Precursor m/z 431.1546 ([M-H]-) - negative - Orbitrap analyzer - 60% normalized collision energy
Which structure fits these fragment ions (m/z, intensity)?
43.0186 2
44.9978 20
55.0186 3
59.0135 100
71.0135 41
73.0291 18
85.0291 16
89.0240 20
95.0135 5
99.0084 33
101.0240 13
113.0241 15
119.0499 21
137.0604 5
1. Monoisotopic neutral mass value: 432.1632
2. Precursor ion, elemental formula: C19H27O11-
3. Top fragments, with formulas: 99.0084 C4H3O3-; 71.0135 C3H3O2-; 59.0135 C2H3O2-
4. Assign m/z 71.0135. C3H3O2-
5. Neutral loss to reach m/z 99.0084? C15H24O8
6. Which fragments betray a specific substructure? 113.0241 = hexuronic-acid or hexose ring fragment; 59.0135 = acetate or sugar cross-ring ion
7. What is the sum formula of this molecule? C19H28O11
8. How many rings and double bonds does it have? 6
9. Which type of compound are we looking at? Carbohydrates and carbohydrate conjugates
10. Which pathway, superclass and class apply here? Shikimates and Phenylpropanoids > Phenylethanoids (C6-C2)
11. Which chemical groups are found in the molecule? phenol, alcohol, glycoside, benzene ring
12. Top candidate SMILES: OCC1OC(OCCc2ccc(O)cc2)C(OC2OCC(O)(CO)C2O)C(O)C1O
13. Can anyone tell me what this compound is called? Darendoside A
